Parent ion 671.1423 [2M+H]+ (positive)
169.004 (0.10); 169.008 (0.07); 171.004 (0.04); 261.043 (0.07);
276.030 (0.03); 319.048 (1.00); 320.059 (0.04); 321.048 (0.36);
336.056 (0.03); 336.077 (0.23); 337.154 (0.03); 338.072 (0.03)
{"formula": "C15H14ClN3O4", "fragments": "319.048 C15H12ClN2O4+, 261.043 C13H10ClN2O2+", "smiles": "COc1cc(Cl)cc(C(=O)Nc2cnc(OC)c(C(N)=O)c2)c1", "instrument": "Bruker timsTOF Pro 2", "collision_energy": "60 eV", "ccs": "252.3"}
